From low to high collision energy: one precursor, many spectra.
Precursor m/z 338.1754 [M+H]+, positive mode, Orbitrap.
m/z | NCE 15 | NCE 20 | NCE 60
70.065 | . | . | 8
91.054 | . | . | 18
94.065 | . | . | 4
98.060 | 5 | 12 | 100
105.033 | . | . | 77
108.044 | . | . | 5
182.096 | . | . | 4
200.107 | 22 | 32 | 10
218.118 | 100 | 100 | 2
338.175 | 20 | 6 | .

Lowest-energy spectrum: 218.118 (C13H16NO2+) on top. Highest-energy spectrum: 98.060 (C5H8NO+) on top.
Question: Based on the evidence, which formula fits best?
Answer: C21H23NO3
Question: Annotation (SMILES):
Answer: C(C(=O)c1ccccc1)C1C(O)CC(CC(=O)c2ccccc2)N1C
